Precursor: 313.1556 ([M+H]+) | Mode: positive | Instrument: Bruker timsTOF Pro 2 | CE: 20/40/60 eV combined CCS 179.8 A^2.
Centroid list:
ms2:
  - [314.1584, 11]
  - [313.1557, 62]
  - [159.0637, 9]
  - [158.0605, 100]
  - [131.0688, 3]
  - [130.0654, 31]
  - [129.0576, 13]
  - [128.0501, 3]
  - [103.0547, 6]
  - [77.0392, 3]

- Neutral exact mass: 312.1474
- Interpreted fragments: 158.0605 C10H8NO+; 130.0654 C9H8N+; 129.0576 C9H7N+; 128.0501 C9H6N+; 103.0547 C8H7+; 77.0392 C6H5+
- Assign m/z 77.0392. C6H5+
- Neutral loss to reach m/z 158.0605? C8H13NO2
- What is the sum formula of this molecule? C18H20N2O3
- Putative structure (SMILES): C1CN(C(=O)c2cccc3ncccc23)CCC1C(=O)OCC
